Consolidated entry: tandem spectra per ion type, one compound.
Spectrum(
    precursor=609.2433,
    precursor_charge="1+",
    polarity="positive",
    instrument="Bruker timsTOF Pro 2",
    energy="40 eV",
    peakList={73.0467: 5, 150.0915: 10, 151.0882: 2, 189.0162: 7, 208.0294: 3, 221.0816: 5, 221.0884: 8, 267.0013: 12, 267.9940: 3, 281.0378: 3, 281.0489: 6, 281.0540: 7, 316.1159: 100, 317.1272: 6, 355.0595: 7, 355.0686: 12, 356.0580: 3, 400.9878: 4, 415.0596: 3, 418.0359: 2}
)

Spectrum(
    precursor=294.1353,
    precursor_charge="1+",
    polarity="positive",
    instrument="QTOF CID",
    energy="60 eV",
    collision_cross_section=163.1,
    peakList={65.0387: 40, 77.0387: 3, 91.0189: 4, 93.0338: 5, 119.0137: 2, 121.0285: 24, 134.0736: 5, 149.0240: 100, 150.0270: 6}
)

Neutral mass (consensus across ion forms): 293.1270 from 609.2433 as [2M+Na]+, 293.1280 from 294.1353 as [M+H]+
FORMULA	C15H19NO5
FRAGMENTS	from the [2M+Na]+ precursor, 316.1159 C15H19NNaO5+, 150.0915 C9H12NO+
SMILES	O=C(c1cccc2c1OCO2)N(CCC(=O)O)CC(C)C
NAME	3-[1-(1,3-dioxaindan-4-yl)-N-(2-methylpropyl)formamido]propanoic acid
